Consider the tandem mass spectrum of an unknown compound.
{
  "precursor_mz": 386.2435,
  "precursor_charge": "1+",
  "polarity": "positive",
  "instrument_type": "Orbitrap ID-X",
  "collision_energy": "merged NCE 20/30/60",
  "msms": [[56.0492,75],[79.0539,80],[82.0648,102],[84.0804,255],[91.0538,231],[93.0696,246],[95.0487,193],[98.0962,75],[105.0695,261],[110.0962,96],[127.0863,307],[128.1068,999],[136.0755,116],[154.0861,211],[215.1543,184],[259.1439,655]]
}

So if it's [M+H]+, the molecule itself is 386.2435 - 1.0073 = 385.2362 Da.
For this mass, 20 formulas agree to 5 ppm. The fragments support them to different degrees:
C22H31N3O3 -0.8 ppm, 100%
C17H32ClN7O +1.4 ppm, 90%
C16H32N7O2P +1.9 ppm, 84%
C15H31N9OS -2.6 ppm, 100%
Result: C22H31N3O3 (-0.8 ppm, RDBE 9). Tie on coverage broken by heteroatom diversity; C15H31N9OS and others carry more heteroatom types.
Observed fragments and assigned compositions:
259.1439 C15H19N2O2+, loss of C7H13NO
128.1068 C7H14NO+, loss of C15H18N2O2
127.0863 C6H11N2O+, loss of C16H21NO2
105.0695 C8H9+, loss of C14H23N3O3
84.0804 C5H10N+, loss of C17H22N2O3; tetrahydropyridinium (piperidine type)
These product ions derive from O=C(CCc1ccccc1)N1CCC(NC(=O)N2CCC3(CCO3)CC2)CC1, molecular formula C22H31N3O3.
